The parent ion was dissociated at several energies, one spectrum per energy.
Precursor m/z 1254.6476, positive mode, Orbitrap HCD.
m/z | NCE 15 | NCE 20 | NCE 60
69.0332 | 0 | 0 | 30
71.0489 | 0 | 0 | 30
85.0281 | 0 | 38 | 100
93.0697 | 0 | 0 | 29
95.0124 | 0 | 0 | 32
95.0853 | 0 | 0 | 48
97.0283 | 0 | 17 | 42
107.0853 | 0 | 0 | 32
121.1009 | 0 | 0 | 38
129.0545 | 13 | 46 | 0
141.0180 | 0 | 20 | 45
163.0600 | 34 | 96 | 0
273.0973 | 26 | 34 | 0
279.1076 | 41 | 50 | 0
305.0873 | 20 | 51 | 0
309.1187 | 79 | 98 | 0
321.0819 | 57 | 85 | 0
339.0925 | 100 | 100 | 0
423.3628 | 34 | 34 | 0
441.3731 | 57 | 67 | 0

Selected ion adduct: [M+NH4]+
For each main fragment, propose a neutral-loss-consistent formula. 441.3731 C30H49O2+, 423.3628 C30H47O+, 321.0819 C12H17O10+, 309.1187 C12H21O9+, 305.0873 C12H17O9+, 279.1076 C11H19O8+, 273.0973 C12H17O7+, 163.0600 C6H11O5+
Neutral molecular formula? C59H96O27
Structural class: Lipids and lipid-like molecules > Prenol lipids > Terpene glycosides
Identify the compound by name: Primulic acid 2
Report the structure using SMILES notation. CC1OC(OC2C(OC3C(O)C(C(=O)O)OC(OC4CCC5(C)C(CCC6(C)C5CCC57OCC8(CCC(C)(C)CC85)C(O)CC67C)C4(C)C)C3OC3OC(CO)C(OC4OCC(O)C(O)C4O)C(O)C3O)OC(CO)C(O)C2O)C(O)C(O)C1O
